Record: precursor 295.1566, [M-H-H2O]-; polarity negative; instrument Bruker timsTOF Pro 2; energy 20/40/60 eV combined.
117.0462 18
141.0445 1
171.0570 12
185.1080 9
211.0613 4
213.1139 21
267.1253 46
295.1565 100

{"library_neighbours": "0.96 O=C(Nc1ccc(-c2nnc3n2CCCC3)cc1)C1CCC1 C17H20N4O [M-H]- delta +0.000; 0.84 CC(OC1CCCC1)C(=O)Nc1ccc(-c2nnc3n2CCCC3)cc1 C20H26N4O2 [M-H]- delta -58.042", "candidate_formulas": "C17H22N4O2 (+0.5 ppm), C9H26N6O4S (+2.6 ppm), C16H26O6 (+4.8 ppm), C16H27ClN2O2 (-5.3 ppm), C15H21F3N4 (+8.3 ppm); 29 CHNOPSFCl formulas within 10 ppm", "formula": "C17H22N4O2", "precursor_ion": "C17H19N4O-", "neutral_losses": "C2H4 (ethylene) to 267.1253", "smiles": "CN(C)CCn1ccc(C(=O)N2CCCc3cccc(O)c32)n1", "name": "1-{1-[2-(dimethylamino)ethyl]-1H-pyrazole-3-carbonyl}-1,2,3,4-tetrahydroquinolin-8-ol"}
